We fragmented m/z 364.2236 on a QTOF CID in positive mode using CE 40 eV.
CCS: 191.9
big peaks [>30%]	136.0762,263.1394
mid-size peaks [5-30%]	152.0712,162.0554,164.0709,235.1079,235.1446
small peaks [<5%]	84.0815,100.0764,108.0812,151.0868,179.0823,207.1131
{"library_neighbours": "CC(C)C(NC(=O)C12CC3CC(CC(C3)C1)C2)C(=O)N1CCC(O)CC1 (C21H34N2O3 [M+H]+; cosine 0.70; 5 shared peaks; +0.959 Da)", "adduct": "[M+H]+", "neutral_mass": "363.2158", "formula": "C19H29N3O4", "smiles": "C1(C)(O)CCN(C(=O)Cc2c(C(=O)N3CCC(C)(O)C3)c(C)cn2C)C1"}
